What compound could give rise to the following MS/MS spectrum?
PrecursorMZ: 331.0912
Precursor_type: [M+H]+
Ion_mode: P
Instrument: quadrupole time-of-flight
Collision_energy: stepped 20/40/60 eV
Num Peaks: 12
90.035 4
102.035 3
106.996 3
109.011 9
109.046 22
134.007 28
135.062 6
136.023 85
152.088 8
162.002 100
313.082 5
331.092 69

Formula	C17H15FN2O2S
Smiles	O=C(NC(CO)Cc1ccc(F)cc1)c1snc2ccccc12
